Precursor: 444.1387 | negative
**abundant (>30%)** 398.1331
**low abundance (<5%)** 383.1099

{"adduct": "[M+HCOO]-", "candidate_formulas": "C18H20F3N3O4 (-0.2 ppm), C14H25ClF2N5O2P (+0.6 ppm), C12H26Cl2F3N5O2 (-2.7 ppm), C19H16F3N7 (-3.6 ppm); 70 CHNOPSFCl formulas within 5 ppm", "formula": "C18H20F3N3O4", "precursor_ion": "C19H21F3N3O6-", "groups": "amide, methoxy, benzene ring, pyrazole, trifluoromethyl", "smiles": "COc1cc(NC(=O)Cn2nc(C(F)(F)F)c3c2CCC3)cc(OC)c1OC", "instrument": "Orbitrap ID-X", "collision_energy": "NCE 20"}
